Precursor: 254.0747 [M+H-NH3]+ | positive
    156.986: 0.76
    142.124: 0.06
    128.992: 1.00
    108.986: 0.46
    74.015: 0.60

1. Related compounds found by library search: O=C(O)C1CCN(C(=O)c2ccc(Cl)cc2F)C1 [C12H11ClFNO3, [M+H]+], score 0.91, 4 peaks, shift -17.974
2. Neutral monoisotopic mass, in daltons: 270.0935
3. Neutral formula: C13H16ClFN2O
4. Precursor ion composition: C13H14ClFNO+
5. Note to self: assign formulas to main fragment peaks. 156.986 C7H3ClFO+, 128.992 C6H3ClF+, 74.015 C6H2+
6. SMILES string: C1(N)CCCN(C(=O)c2ccc(Cl)cc2F)C1C
7. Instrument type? Bruker timsTOF Pro 2
8. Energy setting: 60 eV
9. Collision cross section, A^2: 150.4
